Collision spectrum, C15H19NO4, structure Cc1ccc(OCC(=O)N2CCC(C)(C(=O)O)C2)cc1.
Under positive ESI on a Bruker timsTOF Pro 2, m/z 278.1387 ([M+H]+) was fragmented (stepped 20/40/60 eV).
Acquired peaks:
Major [>30%]: [278.1393 84.0812 142.0869]
Moderate [5-30%]: [91.0547 121.0655 204.1389 126.0920 171.0898 232.1340 130.0866 128.0713 82.0655]
